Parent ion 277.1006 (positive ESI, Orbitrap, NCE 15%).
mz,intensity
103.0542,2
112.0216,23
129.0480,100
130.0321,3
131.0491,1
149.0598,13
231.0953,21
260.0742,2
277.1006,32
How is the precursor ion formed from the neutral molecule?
[M+H]+
Determine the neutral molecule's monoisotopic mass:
276.0932
Candidate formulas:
C14H16N2O2S (+0.3 ppm), C12H10F2N6 (-0.6 ppm), C6H18ClFN6OS (-0.8 ppm), C11H17FN2O3S (-3.9 ppm), C11H14F2N2O4 (+4.2 ppm); 19 CHNOPSFCl formulas within 5 ppm
So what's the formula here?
C14H16N2O2S
Present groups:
carboxylic acid, secondary amine, benzene ring, thiazole
Putative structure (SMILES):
Cc1nc(CNC(C)(C(=O)O)c2ccccc2)cs1
